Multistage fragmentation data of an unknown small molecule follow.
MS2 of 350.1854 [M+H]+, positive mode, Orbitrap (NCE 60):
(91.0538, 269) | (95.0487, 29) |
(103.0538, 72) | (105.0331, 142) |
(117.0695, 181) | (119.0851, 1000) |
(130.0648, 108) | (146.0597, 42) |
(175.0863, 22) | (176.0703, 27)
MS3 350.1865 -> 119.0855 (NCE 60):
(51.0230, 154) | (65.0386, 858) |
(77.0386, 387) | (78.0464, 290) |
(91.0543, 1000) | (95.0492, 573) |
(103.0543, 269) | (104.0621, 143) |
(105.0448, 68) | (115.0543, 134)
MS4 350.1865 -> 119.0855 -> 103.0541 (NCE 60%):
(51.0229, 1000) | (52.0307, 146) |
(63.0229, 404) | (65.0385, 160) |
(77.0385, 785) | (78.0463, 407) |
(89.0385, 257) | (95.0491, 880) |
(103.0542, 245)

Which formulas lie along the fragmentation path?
C21H24N3O2+ -(C12H13N3O2)-> C9H11+ -(CH4)-> C8H7+
{"formula": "C21H23N3O2", "smiles": "Cc1ccc(C(C)N(C)C(=O)NCc2cc(-c3ccccc3)on2)cc1"}
